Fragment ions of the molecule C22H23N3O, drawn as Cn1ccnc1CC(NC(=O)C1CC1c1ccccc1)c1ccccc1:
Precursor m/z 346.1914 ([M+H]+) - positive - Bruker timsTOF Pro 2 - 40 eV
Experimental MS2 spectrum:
add_peak(97.0763, 221)
add_peak(106.0655, 69)
add_peak(115.0545, 20)
add_peak(117.0702, 96)
add_peak(127.0546, 142)
add_peak(145.0652, 115)
add_peak(183.0920, 26)
add_peak(185.1078, 999)
